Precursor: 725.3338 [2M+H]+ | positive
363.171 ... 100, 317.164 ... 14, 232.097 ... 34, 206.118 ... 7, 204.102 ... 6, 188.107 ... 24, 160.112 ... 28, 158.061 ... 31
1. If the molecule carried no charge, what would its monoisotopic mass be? 362.1630
2. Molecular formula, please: C22H22N2O3
3. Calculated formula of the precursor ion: C44H45N4O6+
4. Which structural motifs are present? carboxylic acid; amide; benzene ring; indole; piperidine
5. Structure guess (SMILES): Cc1ccc2cc(C(=O)N3CCC(C(=O)O)(c4ccccc4)CC3)[nH]c2c1
6. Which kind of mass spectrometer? Bruker timsTOF Pro 2
7. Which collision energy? 40 eV
8. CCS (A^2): 268.6
